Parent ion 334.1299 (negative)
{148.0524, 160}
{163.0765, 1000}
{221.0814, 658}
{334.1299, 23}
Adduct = [M-H]-
Neutral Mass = 335.1369
Candidate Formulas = C17H21NO6 (+0.9 ppm), C13H25F4NS2 (+2.2 ppm), C11H22N5O5P (+3.9 ppm), C11H25ClF2N3O2P (+9.2 ppm); 50 CHNOPSFCl formulas within 10 ppm
Formula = C17H21NO6
Precursor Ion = C17H20NO6-
Smiles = CC=Cc1ccc(OCC(=O)N2CCOCC2C(=O)O)c(OC)c1
Instrument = Bruker timsTOF Pro 2
Collision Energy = 20 eV
Ccs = 201.1
